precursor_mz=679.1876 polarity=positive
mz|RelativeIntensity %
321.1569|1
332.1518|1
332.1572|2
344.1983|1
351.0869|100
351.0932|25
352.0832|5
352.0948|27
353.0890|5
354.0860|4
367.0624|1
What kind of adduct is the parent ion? [2M+Na]+. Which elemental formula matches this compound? C16H16N4O2S. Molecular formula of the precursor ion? C32H32N8NaO4S2+. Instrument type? Bruker timsTOF Pro 2. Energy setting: 40 eV. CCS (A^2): 252.1.
